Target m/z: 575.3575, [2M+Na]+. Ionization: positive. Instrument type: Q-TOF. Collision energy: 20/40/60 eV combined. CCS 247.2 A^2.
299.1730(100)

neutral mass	276.1838
formula	C16H24N2O2
fragments	299.1730 C16H24N2NaO2+
